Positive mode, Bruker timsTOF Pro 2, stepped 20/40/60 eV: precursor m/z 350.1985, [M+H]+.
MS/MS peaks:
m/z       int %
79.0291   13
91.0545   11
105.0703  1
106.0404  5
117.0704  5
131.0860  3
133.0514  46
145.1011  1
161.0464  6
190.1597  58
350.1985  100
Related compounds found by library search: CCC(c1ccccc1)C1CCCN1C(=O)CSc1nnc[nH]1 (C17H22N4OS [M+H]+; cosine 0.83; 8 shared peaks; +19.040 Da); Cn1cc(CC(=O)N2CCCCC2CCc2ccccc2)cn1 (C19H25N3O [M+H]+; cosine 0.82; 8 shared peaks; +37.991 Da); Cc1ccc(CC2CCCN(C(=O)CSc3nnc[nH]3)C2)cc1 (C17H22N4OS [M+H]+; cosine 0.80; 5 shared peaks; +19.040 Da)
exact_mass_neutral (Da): 349.1903
Formula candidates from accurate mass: C20H23N5O (+2.8 ppm), C12H24F5N5O (+3.2 ppm), C16H29ClFN3O2 (-5.8 ppm), C17H27N5OS (-6.9 ppm); 27 CHNOPSFCl formulas within 10 ppm
So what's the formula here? C20H23N5O
Structure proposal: O=C(Cc1nc2ncccn2n1)N1CCC(CCc2ccccc2)CC1
